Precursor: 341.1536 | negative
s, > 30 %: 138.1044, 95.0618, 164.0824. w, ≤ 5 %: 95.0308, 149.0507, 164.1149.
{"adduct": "[M-H]-", "candidate_formulas": "C17H19FN6O (+1.3 ppm), C17H27O5P (+3.7 ppm), C15H31ClO4S (-6.7 ppm), C13H25ClF2N4O2 (-7.4 ppm), C14H23FN6OS (-8.6 ppm); 55 CHNOPSFCl formulas within 10 ppm", "formula": "C17H19FN6O", "smiles": "c1cccc(F)c1-n1cc(NC(=O)NC(C)Cc2cc(C)[nH]n2)cn1", "name": "1-[1-(2-fluorophenyl)-1H-pyrazol-4-yl]-3-[1-(5-methyl-1H-pyrazol-3-yl)propan-2-yl]urea", "instrument": "Bruker timsTOF Pro 2", "collision_energy": "stepped 20/40/60 eV", "ccs": "199.5"}
